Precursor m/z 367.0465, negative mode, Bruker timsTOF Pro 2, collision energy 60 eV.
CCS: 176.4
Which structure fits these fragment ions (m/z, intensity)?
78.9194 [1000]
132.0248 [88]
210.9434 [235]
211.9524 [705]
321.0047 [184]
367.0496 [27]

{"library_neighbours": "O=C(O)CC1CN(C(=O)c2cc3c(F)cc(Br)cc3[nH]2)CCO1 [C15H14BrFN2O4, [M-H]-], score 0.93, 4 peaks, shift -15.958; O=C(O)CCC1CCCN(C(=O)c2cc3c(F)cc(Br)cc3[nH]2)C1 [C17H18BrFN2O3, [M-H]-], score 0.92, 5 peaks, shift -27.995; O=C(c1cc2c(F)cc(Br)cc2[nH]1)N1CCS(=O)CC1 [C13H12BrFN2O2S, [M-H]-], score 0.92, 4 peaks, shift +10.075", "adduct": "[M-H]-", "neutral_mass": "368.0536", "formula": "C16H18BrFN2O2", "rdbe": "8", "groups": "amide; alcohol; benzene ring; indole; piperidine; aryl fluoride; aryl bromide", "smiles": "CC1C(CO)CCCN1C(=O)c1cc2c(F)cc(Br)cc2[nH]1"}
